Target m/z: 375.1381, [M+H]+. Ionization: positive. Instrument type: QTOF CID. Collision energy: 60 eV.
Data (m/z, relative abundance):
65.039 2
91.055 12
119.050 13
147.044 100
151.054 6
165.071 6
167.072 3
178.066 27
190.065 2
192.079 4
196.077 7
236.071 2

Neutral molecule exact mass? 374.1300
Provide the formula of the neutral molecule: C19H22N2O4S
Major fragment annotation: 196.077 C13H10NO+, 178.066 C13H8N+, 147.044 C9H7O2+, 119.050 C8H7O+, 91.055 C7H7+
Determine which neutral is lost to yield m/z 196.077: C6H13NO3S
Exam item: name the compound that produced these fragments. N-[3-(tert-butylsulfamoyl)phenyl]-2,3-dihydro-1-benzofuran-5-carboxamide
Translate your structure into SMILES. CC(C)(C)NS(=O)(=O)c1cccc(NC(=O)c2ccc3c(c2)CCO3)c1
